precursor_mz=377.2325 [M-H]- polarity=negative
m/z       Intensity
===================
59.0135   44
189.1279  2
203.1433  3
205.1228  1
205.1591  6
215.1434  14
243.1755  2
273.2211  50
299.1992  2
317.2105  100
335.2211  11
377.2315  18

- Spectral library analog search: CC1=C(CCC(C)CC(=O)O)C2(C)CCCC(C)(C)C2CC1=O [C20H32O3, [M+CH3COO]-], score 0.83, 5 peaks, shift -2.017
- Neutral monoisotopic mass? 378.2406
- Candidate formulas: C22H34O5 (-2.2 ppm), C23H38S2 (-4.5 ppm), C13H28F2N10O (-4.7 ppm); 14 CHNOPSFCl formulas within 5 ppm
- Which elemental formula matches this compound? C22H34O5
- MS2 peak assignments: 335.2211 C20H31O4-; 317.2105 C20H29O3-; 273.2211 C19H29O-; 215.1434 C15H19O-; 59.0135 C2H3O2-
- Marker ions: 59.0135 = acetate or sugar cross-ring ion
- Class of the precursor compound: Prenol lipids / Diterpenoids
- What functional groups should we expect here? carboxylic acid; ester; ketone
- Best-matching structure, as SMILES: CC(=O)OC1C(=O)C(C)=C(CCC(C)CC(=O)O)C2(C)CCCC(C)(C)C12
- Instrument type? Orbitrap ID-X
- CE: stepped or merged NCE 20/30/60
